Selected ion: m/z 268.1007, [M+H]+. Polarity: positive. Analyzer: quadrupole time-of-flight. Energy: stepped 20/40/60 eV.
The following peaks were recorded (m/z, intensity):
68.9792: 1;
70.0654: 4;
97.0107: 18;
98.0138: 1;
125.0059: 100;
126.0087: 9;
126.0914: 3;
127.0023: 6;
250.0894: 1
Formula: C13H17NO3S
Smiles: Cc1cscc1C(=O)N(CC(C)C(=O)O)C1CC1
